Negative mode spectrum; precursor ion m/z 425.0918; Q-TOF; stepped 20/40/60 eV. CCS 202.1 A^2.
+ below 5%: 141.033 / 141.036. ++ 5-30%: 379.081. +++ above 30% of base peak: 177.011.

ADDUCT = [M+HCOO]-
FORMULA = C21H17ClN2O3
FRAGMENTS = 177.011 C10H6ClO-
GROUPS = amide; benzene ring; aryl chloride
SMILES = NC(=O)C1Cc2ccccc2N1C(=O)COc1ccc(Cl)c2ccccc12
